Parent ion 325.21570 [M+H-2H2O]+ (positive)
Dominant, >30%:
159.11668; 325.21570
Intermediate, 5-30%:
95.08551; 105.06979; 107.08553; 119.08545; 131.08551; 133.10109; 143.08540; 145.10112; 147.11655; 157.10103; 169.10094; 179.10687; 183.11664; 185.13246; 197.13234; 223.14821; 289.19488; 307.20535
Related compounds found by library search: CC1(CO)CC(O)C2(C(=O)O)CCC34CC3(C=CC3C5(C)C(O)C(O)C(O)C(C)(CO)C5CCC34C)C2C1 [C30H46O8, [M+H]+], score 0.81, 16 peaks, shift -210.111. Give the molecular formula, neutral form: C22H32O4. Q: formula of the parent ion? C22H29O2+. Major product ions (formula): 197.13234 C15H17+; 183.11664 C14H15+; 159.11668 C12H15+. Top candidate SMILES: CC#CCC(C)C(O)C=CC1C(O)CC2CC(=CCCCC(=O)O)CC21. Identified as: Iloprost. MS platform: Orbitrap ID-X. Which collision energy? NCE 20.
